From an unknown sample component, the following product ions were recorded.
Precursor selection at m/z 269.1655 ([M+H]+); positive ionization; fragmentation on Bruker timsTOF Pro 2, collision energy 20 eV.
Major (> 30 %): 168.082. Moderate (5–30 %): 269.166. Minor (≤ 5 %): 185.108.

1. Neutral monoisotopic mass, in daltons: 268.1576
2. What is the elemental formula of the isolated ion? C17H21N2O+
3. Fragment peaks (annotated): 185.108 C12H13N2+; 168.082 C12H10N+
4. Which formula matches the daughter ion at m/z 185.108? C12H13N2+
5. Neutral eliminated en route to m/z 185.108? C5H8O
6. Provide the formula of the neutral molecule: C17H20N2O
7. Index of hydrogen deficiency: 9
8. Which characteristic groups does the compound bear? amide, benzene ring, pyridine
9. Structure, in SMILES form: CC(C)CC(=O)NC(c1ccccc1)c1ccccn1
